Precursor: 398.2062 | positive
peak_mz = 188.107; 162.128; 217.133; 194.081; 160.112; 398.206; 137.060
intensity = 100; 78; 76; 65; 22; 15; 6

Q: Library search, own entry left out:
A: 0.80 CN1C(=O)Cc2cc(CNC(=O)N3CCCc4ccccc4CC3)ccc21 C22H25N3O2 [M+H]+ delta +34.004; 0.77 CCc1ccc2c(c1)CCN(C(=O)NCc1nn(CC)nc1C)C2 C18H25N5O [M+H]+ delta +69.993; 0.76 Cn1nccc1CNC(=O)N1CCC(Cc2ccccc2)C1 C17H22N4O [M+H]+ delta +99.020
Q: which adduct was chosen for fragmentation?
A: [M+H]+
Q: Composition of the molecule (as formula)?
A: C22H27N3O4
Q: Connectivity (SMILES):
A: c1ccc(CC2CCCN2C(=O)NCc2ccc(OCC(N)=O)c(OC)c2)cc1
Q: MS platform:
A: Orbitrap ID-X
Q: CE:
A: 20% (normalized)
